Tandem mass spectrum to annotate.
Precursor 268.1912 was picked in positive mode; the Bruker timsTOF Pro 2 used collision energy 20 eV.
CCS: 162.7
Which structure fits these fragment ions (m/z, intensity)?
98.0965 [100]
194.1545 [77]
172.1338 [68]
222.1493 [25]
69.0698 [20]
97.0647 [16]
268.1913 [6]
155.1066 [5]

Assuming [M+H]+, subtracting the adduct gives 268.1912 - 1.0073 = 267.1839 Da for the neutral.
Searched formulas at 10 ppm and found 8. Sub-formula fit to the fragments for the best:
C8H25N7OS -0.8 ppm, 39%
C15H25NO3 +1.8 ppm, 98%
C9H26N5O2P +5.7 ppm, 93%
C13H22FN5 -7.5 ppm, 39%
C8H22FN7O2 +7.6 ppm, 71%
Fragment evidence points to C15H25NO3; deviation +1.8 ppm, 4 rings plus double bonds.
So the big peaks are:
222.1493 C13H20NO2+, loss of ethanol (C2H6O)
194.1545 C12H20NO+, loss of C3H6O2 (methyl acetate or propionic acid)
172.1338 C9H18NO2+, loss of C6H8O
155.1066 C9H15O2+, loss of C6H11NO
98.0965 C6H12N+, loss of C9H14O3
97.0647 C6H9O+, loss of C9H17NO2
69.0698 C5H9+, loss of C10H17NO3
Conclusion: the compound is CCOC(=O)C1(NC(=O)C2CCCC2)CCCCC1, formula C15H25NO3.
